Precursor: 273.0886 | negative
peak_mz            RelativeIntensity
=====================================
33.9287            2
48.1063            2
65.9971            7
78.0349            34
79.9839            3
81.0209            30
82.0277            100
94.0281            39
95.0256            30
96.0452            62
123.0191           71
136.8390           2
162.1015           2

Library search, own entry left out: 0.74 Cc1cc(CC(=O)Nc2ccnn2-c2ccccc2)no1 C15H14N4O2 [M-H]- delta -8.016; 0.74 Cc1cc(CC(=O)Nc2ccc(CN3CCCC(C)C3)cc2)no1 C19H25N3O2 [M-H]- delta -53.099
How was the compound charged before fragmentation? [M-H]-
Formulas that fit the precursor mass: C7H20ClN4O3P (-1.0 ppm), C14H14N2O4 (+1.9 ppm), C10H21F2O2PS (-3.3 ppm), C7H19FN4O2S2 (+9.2 ppm), C14H15ClN4 (-9.7 ppm); 34 CHNOPSFCl formulas within 10 ppm
What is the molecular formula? C14H14N2O4
Interpreted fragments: 123.0191 C5H3N2O2-, 96.0452 C5H6NO-, 94.0281 C5H4NO-
Groups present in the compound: carboxylic acid, amide, benzene ring
Proposed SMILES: Cc1noc(C)c1C(=O)NCc1cccc(C(=O)O)c1
Instrument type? Bruker timsTOF Pro 2
Which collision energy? 60 eV
Collision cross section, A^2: 170.8
